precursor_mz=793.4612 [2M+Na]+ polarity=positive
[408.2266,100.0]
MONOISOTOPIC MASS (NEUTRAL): 385.2365. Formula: C22H31N3O3. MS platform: Bruker timsTOF Pro 2. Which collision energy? 40 eV. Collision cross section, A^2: 280.6.
